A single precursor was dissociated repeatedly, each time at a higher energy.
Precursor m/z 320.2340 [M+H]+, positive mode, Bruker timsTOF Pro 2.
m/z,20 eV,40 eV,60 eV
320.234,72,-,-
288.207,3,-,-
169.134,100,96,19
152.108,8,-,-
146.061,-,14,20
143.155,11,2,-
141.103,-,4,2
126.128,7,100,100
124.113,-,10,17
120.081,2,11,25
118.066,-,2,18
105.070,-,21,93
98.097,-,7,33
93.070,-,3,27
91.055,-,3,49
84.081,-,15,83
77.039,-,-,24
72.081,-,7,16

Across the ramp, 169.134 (C9H17N2O+) is the base peak at the low end and 126.128 (C8H16N+) at the high end.
- Assign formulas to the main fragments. 169.134 C9H17N2O+; 146.061 C9H8NO+; 143.155 C8H19N2+; 126.128 C8H16N+; 124.113 C8H14N+; 120.081 C8H10N+; 118.066 C8H8N+; 105.070 C8H9+
- Which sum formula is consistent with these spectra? C18H29N3O2
- Structure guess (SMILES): CCCN1CCC(NC(=O)NCc2ccccc2COC)CC1
